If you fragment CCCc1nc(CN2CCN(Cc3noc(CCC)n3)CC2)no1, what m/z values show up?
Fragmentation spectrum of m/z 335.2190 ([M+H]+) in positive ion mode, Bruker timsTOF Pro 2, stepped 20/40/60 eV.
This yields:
223.1559|999 (C11H19N4O+)
111.0920|718 (C6H11N2+)
98.0841|361 (C5H10N2+)
335.2198|235 (C16H27N6O2+)
83.0615|155 (C4H7N2+)
153.1141|149 (C7H13N4+)
82.0653|122 (C5H8N+)
95.0606|59 (C5H7N2+)
Ion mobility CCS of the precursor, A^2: 188.7
